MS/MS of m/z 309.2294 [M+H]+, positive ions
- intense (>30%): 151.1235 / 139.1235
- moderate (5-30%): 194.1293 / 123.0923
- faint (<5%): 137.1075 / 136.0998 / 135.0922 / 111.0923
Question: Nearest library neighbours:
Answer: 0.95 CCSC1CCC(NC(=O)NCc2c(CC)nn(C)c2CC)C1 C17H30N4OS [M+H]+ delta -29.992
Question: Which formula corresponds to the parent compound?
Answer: C16H28N4O2
Question: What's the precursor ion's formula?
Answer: C16H29N4O2+
Question: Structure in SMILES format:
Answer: c1(CC)c(CNC(=O)NCC2(C)CCCO2)c(CC)nn1C
Question: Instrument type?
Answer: Bruker timsTOF Pro 2
Question: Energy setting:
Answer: 40 eV
Question: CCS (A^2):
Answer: 179.9
